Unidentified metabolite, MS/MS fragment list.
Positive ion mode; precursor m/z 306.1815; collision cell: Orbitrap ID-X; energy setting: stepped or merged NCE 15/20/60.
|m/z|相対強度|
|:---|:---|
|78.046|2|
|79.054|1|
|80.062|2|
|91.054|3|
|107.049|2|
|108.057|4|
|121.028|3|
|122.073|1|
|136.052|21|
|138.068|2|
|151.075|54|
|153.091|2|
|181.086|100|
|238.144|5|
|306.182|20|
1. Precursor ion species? [M+H]+
2. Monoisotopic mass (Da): 305.1739
3. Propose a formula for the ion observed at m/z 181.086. C10H13O3+
4. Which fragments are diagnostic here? 107.049 = hydroxybenzyl; 91.054 = benzyl/tropylium
5. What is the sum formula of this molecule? C16H23N3O3
6. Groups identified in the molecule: methoxy, secondary amine, benzene ring, imidazole
7. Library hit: 3-(1H-imidazol-1-yl)-N-(2,4,5-trimethoxybenzyl)-1-propanamine
8. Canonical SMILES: COc1cc(OC)c(OC)cc1CNCCCn1ccnc1
